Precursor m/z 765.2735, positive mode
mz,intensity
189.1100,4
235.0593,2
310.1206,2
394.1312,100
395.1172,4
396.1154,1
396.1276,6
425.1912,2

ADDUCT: [2M+Na]+
FORMULA: C18H21N5O2S
RDBE: 11
SMILES: n1c(CC)nc2n1CCCC2NS(=O)(=O)Cc1cccc2cccnc12
NAME: N-{2-ethyl-5H,6H,7H,8H-[1,2,4]triazolo[1,5-a]pyridin-8-yl}-1-(quinolin-8-yl)methanesulfonamide
INSTRUMENT: Bruker timsTOF Pro 2
COLLISION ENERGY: 40 eV
CCS: 260.6
